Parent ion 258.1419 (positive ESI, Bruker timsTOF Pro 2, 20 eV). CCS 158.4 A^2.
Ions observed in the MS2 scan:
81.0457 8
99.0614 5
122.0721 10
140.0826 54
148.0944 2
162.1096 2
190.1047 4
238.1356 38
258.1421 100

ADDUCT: [M+H]+
FORMULA: C12H17F2N3O
SMILES: CN(C(=O)Cn1cccn1)C1CCC(F)(F)CC1
